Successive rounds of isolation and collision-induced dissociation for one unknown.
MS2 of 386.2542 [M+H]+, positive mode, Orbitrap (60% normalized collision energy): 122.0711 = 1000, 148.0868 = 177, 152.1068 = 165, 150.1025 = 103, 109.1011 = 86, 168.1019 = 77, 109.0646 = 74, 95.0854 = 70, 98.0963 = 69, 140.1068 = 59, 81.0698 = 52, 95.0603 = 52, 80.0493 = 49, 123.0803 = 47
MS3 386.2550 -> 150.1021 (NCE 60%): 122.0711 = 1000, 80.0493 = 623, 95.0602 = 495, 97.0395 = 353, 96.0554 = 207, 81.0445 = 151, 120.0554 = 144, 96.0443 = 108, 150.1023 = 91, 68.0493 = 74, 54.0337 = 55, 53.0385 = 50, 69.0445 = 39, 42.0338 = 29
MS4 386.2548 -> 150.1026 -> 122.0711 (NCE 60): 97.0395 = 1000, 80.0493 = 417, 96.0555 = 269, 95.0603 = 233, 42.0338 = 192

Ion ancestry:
C21H32N5O2+ -(C13H20N2O2)-> C8H12N3+ -(C2H4)-> C6H8N3+
1. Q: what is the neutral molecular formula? C21H31N5O2
2. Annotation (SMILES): O=C1CC2(CCCC2)CC(=O)N1CCCCN1CCN(c2ncccn2)CC1
3. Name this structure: buspirone
